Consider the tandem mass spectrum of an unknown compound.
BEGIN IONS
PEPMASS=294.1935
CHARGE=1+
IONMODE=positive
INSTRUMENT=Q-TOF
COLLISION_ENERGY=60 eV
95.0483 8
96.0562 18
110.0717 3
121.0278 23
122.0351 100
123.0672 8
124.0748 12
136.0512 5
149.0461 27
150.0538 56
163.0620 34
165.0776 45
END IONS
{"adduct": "[M+H]+", "formula": "C14H23N5O2", "smiles": "COCC1(CNC(=O)Nc2cnc(N(C)C)nc2)CCC1"}
